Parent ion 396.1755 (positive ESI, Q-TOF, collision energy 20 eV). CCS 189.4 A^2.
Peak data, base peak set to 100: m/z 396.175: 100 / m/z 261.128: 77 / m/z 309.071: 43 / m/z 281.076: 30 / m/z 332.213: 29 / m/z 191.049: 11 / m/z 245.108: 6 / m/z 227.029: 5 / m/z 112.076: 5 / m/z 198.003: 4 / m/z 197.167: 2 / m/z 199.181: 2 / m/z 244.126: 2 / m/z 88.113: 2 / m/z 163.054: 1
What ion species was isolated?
[M+H]+
Calculate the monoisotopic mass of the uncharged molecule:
395.1679
Which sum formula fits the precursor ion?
C19H27FN3O3S+
Main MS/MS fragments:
309.071 C14H14FN2O3S+, 281.076 C13H14FN2O2S+, 198.003 C8H5FNO2S+, 112.076 C6H10NO+
m/z 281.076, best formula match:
C13H14FN2O2S+
Neutral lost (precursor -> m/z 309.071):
C5H13N
Write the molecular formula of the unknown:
C19H26FN3O3S
How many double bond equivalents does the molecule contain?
8
Predicted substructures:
amide, sulfonamide, benzene ring, indole, piperidine, aryl fluoride
Give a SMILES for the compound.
C(=O)(NC(C)C(C)C)C1CCN(S(=O)(=O)c2c[nH]c3cccc(F)c23)CC1
Which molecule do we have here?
1-[(4-fluoro-1H-indol-3-yl)sulfonyl]-N-(3-methylbutan-2-yl)piperidine-4-carboxamide
